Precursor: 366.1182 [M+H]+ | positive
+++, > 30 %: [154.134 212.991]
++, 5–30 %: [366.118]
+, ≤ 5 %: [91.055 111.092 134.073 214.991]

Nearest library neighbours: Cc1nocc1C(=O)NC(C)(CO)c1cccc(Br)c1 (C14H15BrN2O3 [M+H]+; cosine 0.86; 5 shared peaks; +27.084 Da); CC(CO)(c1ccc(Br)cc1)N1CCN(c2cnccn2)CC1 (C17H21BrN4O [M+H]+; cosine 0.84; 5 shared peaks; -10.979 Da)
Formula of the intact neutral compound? C17H24BrN3O
Translate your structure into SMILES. CC(CO)(c1ccc(Br)cc1)N1CCN(CCCC#N)CC1
What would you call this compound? 4-{4-[2-(4-bromophenyl)-1-hydroxypropan-2-yl]piperazin-1-yl}butanenitrile
Which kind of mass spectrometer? Bruker timsTOF Pro 2
Which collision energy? 20 eV
Collision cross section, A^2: 178.9
